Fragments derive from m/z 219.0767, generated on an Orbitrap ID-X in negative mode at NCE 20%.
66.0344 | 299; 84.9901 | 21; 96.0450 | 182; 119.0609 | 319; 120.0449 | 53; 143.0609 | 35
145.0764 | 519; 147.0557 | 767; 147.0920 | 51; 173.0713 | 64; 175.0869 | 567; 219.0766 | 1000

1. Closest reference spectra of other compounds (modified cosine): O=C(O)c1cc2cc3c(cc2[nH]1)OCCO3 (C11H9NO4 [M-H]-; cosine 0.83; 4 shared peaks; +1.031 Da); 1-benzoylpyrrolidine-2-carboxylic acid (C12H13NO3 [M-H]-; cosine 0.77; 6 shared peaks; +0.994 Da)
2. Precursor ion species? [M-H]-
3. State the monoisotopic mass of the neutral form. 220.0848
4. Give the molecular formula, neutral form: C11H12N2O3
5. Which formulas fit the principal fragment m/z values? 175.0869 C10H11N2O-; 147.0557 C8H7N2O-; 145.0764 C9H9N2-
6. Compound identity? 1-(pyridine-4-carbonyl)pyrrolidine-2-carboxylic acid
7. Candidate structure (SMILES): O=C(O)C1CCCN1C(=O)c1ccncc1
